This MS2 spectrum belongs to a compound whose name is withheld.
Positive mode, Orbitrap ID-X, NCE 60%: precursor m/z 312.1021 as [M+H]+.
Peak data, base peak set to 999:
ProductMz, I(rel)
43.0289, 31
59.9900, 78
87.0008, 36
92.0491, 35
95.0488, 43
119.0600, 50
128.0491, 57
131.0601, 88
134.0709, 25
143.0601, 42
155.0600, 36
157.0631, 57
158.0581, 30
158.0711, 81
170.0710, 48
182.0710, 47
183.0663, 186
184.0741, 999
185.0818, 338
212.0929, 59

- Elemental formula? C14H13N7S
- Structure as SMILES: n1nc2n(c1-c1cnn(-c3ccccc3)c1N)N=C(C)CS2
